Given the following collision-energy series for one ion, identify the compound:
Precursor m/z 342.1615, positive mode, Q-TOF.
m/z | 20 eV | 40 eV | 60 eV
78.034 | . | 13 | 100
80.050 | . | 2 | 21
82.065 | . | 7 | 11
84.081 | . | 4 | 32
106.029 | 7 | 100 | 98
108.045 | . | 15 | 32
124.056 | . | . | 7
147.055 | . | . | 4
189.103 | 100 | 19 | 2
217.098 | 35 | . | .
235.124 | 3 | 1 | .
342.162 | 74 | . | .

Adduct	[M+H]+
Formula	C19H20FN3O2
Smiles	CN(C(=O)C1CCCCN1C(=O)c1cccnc1)c1ccc(F)cc1
